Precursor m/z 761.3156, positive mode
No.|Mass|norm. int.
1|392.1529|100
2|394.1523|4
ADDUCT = [2M+Na]+
FORMULA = C19H23N5OS
PRECURSOR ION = C38H46N10NaO2S2+
SMILES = Cn1ncnc1C1COCCN1Cc1csc(-c2ccc(CC)cc2)n1
NAME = 4-{[2-(4-ethylphenyl)-1,3-thiazol-4-yl]methyl}-3-(1-methyl-1H-1,2,4-triazol-5-yl)morpholine
INSTRUMENT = Bruker timsTOF Pro 2
COLLISION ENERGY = 60 eV
CCS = 256.5
